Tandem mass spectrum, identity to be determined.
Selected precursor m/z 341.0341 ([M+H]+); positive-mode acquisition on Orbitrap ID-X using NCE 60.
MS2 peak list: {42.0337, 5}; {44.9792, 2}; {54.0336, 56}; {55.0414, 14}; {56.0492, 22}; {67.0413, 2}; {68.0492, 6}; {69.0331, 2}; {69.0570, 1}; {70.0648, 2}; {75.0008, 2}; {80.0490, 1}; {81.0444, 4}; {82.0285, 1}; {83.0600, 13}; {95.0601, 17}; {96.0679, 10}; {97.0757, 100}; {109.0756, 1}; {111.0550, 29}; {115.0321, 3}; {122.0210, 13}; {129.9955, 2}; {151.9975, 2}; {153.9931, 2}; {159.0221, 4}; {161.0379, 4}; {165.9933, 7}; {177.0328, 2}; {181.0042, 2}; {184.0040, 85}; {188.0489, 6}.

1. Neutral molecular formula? C10H11F3N4O2S2
2. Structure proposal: Cc1cnn(C)c1S(=O)(=O)NCc1nc(C(F)(F)F)cs1
